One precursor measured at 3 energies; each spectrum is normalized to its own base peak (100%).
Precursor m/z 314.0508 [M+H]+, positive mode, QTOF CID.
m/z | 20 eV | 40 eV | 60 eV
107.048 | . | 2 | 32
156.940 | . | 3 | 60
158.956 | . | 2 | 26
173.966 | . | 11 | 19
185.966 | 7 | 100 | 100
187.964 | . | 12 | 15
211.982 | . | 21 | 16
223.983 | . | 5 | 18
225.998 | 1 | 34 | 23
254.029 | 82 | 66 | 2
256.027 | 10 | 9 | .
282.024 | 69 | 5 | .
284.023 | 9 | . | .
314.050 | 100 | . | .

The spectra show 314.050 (C12H17BrN3O2+) as the strongest signal at low energy, with 185.966 (C5H5BrN3+) taking its place at high energy.
- Based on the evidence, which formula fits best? C12H16BrN3O2
- Give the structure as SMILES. COC(=O)C1CCN(c2ncc(Br)cn2)CC1C
